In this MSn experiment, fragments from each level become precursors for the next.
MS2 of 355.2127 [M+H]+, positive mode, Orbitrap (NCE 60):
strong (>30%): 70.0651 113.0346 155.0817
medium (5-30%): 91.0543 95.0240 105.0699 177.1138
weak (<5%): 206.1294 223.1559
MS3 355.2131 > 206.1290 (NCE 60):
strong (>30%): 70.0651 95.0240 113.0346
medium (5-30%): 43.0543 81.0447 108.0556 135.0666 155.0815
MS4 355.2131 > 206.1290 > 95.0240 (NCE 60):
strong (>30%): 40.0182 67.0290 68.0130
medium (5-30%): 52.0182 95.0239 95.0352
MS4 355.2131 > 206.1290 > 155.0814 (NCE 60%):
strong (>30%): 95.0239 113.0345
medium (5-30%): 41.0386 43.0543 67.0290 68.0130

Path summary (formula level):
C20H27N4O2+ -(C9H11NO)-> C11H16N3O+ -(C7H13N)-> C4H3N2O+
- Deduce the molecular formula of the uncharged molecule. C20H26N4O2
- Structure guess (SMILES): c1ccccc1CCC(=O)N1CCC(NC(=O)c2cn(C(C)C)cn2)C1
